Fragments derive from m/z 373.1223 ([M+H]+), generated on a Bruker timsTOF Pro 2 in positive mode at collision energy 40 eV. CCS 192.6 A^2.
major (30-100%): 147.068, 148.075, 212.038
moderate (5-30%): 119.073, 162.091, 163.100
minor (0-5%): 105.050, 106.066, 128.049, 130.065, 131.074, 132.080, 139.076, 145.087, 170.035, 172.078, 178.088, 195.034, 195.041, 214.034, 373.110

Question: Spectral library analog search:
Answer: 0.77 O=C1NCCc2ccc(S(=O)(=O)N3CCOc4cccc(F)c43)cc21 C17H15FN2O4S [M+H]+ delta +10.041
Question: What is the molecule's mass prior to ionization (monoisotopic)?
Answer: 372.1144
Question: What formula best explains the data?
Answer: C19H20N2O4S
Question: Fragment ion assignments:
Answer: 212.038 C9H10NO3S+, 148.075 C9H10NO+, 147.068 C9H9NO+
Question: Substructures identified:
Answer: lactam; methoxy; aniline nitrogen; sulfonamide; benzene ring
Question: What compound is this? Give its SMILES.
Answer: COc1ccc2c(c1)CCCN2S(=O)(=O)c1ccc2c(c1)CCC(=O)N2
